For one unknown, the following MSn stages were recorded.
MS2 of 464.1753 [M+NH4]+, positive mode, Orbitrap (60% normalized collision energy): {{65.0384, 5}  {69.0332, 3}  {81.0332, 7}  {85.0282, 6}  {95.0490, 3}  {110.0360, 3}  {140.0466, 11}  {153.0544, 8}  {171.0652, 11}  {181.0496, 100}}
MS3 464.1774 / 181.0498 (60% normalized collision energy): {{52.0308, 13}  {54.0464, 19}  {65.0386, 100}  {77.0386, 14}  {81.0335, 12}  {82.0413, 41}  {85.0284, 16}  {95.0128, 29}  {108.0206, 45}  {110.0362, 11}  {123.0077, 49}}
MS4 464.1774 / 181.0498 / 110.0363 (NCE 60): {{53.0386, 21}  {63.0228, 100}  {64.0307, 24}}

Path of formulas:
C19H30NO12+, minus C10H21NO8 gives C9H9O4+, minus C3H3O2 gives C6H6O2+
FORMULA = C19H26O12
SMILES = COc1cc(C(=O)OCC2OC(OC(C)(C)C(=O)O)C(O)C(O)C2O)cc(OC)c1O
